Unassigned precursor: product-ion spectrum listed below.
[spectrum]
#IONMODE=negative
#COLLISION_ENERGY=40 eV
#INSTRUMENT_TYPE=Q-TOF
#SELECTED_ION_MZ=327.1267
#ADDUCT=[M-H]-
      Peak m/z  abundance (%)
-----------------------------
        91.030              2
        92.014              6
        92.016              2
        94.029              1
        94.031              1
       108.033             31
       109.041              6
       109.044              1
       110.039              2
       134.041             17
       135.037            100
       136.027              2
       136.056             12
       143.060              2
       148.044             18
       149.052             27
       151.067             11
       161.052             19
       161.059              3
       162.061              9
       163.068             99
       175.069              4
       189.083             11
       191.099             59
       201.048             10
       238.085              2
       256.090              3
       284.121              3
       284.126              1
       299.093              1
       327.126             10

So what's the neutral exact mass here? 328.1336. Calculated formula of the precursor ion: C17H16FN4O2-. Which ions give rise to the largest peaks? 191.099 C11H12FN2-; 163.068 C9H8FN2-; 108.033 C5H4N2O-. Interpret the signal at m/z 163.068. C9H8FN2-. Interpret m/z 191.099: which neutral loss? C6H4N2O2. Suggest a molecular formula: C17H17FN4O2. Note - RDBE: 11. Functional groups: amide, aniline nitrogen, benzene ring, aryl fluoride. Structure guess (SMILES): NC(=O)c1ccc(C(=O)N2CCN(C3CC3)c3ccc(F)cc32)[nH]1.
